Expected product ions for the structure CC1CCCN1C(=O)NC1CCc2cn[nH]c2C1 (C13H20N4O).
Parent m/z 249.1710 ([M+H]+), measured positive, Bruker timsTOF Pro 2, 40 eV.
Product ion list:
77.040,27 80.051,20 [C5H6N+] 81.046,22 [C4H5N2+] 86.097,70 [C5H12N+] 94.066,117 [C6H8N+]
104.050,22 [C7H6N+] 121.077,1000 [C7H9N2+]
